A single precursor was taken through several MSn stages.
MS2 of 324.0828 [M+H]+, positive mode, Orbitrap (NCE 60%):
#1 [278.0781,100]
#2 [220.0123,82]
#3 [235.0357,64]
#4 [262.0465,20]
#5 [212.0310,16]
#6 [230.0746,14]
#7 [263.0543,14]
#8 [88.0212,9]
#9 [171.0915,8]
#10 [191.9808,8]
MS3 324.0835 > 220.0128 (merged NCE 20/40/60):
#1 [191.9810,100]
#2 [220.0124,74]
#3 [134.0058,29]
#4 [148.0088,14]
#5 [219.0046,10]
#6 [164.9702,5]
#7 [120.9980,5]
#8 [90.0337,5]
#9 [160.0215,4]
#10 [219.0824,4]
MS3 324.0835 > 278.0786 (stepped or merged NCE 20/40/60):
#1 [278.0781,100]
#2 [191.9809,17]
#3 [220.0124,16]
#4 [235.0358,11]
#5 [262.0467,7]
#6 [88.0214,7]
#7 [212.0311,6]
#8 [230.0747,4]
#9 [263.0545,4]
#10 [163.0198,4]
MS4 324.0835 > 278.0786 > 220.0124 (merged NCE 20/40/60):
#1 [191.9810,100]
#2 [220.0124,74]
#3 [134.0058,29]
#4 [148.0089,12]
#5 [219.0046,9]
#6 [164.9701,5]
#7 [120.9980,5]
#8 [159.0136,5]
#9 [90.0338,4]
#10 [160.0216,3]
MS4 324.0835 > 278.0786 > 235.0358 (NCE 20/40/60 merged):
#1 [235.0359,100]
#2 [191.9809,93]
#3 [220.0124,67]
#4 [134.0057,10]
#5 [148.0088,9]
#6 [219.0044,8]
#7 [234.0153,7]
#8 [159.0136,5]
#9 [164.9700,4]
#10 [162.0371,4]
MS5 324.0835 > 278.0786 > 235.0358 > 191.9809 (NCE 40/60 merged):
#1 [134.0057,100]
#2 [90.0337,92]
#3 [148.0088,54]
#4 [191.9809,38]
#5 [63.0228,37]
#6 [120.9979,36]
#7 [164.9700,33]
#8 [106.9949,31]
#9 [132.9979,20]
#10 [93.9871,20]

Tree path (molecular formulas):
C14H18N3O2S2+ -(CH2O2)-> C13H16N3S2+ -(C3H8N)-> C10H8N2S2+
C14H18N3O2S2+ -(CH2O2)-> C13H16N3S2+ -(C2H5N)-> C11H11N2S2+ -(C3H7)-> C8H4N2S2+
1. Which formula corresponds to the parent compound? C14H17N3O2S2
2. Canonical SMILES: S(C)c1nc(N(C)CC(=O)O)c2c3c(sc2n1)CCCC3
